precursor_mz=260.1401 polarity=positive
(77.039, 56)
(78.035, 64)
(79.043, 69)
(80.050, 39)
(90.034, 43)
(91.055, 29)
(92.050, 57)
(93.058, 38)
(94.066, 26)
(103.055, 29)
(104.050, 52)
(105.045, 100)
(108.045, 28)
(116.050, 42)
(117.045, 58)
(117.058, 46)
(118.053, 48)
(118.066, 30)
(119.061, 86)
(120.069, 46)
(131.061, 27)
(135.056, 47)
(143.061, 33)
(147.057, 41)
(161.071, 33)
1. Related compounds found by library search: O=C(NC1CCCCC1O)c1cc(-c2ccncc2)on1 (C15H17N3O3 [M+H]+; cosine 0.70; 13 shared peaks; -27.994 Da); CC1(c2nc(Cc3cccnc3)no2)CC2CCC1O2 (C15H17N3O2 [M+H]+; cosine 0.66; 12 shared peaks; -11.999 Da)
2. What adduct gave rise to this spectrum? [M+H]+
3. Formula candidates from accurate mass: C14H17N3O2 (+2.9 ppm), C12H22NO3P (-3.5 ppm), C9H18ClN7 (+6.2 ppm), C9H17F4N3O (+7.9 ppm); 12 CHNOPSFCl formulas within 10 ppm
4. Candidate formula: C14H17N3O2
5. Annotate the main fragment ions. 119.061 C7H7N2+, 117.045 C7H5N2+, 105.045 C6H5N2+, 79.043 C5H5N+, 78.035 C5H4N+
6. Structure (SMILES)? CCN(C(=O)c1cc(C)nc2onc(C)c12)C1CC1
7. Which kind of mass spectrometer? Bruker timsTOF Pro 2
8. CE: 60 eV
9. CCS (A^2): 157.9
